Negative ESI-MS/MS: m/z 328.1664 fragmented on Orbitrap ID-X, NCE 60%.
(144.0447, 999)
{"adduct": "[M-H]-", "formula": "C18H23N3O3", "precursor_ion": "C18H22N3O3-", "smiles": "O=C(NCCCCN1CCOCC1)c1cc(=O)c2ccccc2[nH]1"}
